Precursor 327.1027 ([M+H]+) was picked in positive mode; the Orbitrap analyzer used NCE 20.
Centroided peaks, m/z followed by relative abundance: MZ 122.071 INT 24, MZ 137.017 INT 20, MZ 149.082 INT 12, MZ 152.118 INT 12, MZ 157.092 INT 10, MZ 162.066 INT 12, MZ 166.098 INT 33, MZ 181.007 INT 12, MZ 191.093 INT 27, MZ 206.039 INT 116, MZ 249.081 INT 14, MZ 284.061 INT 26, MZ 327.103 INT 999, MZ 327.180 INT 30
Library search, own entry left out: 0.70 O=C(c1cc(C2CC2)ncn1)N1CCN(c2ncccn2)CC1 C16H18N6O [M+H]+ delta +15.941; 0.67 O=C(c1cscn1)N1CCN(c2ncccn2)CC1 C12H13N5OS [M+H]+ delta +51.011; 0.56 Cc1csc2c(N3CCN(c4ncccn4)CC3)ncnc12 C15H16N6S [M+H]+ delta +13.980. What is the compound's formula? C15H14N6OS. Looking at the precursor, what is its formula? C15H15N6OS+. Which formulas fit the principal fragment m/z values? 206.039 C9H8N3OS+. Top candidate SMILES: O=C(c1nc2cnccc2s1)N1CCN(c2cnccn2)CC1.
